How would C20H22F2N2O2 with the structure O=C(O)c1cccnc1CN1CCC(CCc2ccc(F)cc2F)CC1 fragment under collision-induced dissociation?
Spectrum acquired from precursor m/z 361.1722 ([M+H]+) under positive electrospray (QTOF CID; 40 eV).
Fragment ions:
strong (>30%): 238.1407
medium (5-30%): 361.1730 317.1827 315.1672 224.1252 136.0399 127.0358 94.0656
weak (<5%): 359.1570 226.1409 147.0559 80.0504 70.0661
